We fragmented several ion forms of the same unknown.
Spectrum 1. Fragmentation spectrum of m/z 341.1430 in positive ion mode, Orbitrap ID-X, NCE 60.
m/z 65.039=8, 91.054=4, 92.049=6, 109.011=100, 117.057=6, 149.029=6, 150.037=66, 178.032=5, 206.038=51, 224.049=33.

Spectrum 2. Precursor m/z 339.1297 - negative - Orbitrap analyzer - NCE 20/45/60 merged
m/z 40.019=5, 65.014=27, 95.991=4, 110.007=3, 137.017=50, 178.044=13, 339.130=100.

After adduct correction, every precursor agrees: 340.1357 from 341.1430 as [M+H]+; 340.1370 from 339.1297 as [M-H]-.
FORMULA	C18H20N4OS
FRAGMENTS	from the [M-H]- precursor, 178.044 C8H8N3S-; 95.991 C4H2NS-; 65.014 C3HN2-; 40.019 C2H2N-
SMILES	c1cccc(CCCNC(=O)c2cc(-c3sc(C)nc3C)[nH]n2)c1
